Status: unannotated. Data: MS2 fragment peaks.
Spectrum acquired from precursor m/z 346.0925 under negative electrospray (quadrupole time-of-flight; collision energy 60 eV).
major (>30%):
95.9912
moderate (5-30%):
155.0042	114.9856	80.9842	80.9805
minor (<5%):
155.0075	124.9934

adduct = [M-H]-
formula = C18H18FNO3S
name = methyl 5-[1-(4-fluorophenyl)cyclopentaneamido]thiophene-3-carboxylate
smiles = COC(=O)c1csc(NC(=O)C2(c3ccc(F)cc3)CCCC2)c1
